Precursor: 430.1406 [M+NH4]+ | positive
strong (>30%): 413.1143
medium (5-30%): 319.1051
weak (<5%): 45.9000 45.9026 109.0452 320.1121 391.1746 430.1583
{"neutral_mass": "412.1068", "formula": "C19H19F3N2O3S", "fragments": "413.1143 C19H20F3N2O3S+; 319.1051 C17H14F3N2O+", "groups": "amide, aniline nitrogen, sulfonamide, benzene ring, trifluoromethyl", "smiles": "O=S(=O)(CC)N1CCCc2cc(NC(=O)c3ccccc3C(F)(F)F)ccc21", "instrument": "Orbitrap ID-X", "collision_energy": "NCE 15%"}
